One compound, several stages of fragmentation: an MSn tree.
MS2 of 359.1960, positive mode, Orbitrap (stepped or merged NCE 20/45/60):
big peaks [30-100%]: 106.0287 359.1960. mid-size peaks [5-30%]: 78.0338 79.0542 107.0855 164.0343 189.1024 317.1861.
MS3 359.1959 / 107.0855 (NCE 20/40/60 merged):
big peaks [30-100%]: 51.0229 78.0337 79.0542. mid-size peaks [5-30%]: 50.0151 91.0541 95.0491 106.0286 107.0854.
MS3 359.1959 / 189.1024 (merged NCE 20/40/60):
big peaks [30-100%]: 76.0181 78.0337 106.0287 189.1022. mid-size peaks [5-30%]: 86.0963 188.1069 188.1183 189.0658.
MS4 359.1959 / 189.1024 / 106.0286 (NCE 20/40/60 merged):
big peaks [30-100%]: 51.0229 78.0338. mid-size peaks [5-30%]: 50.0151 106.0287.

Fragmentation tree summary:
C20H27N2O4+, minus C12H16N2O4 gives C8H11+
C20H27N2O4+, minus C9H14O3 gives C11H13N2O+, minus C5H9N gives C6H4NO+
Adduct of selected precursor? [M+H]+
What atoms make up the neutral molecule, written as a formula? C20H26N2O4
Translate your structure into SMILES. CC1(C)CN(C(=O)c2cc(C(=O)OC)ccn2)CC2(CC3CCC2C3)O1
